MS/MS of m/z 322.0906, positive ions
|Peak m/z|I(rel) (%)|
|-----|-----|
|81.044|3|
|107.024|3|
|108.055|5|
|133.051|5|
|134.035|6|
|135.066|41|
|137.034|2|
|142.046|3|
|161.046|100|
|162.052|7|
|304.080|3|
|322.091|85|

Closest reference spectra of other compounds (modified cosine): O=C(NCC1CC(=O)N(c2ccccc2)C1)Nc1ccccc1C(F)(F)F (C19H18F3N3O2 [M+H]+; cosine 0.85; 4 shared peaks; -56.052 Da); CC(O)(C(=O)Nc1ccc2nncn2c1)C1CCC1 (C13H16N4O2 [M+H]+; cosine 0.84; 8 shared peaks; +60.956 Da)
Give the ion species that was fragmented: [M+H]+
What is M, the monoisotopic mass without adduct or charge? 321.0837
Give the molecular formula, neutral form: C14H10F3N5O
Present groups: urea, benzene ring, pyridine, trifluoromethyl
Tentative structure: O=C(Nc1cccc(C(F)(F)F)c1)Nc1cccn2ncnc12
Substance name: 3-{[1,2,4]TRIAZOLO[1,5-A]PYRIDIN-8-YL}-1-[3-(TRIFLUOROMETHYL)PHENYL]UREA
MS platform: Orbitrap ID-X
Energy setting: merged NCE 20/30/60
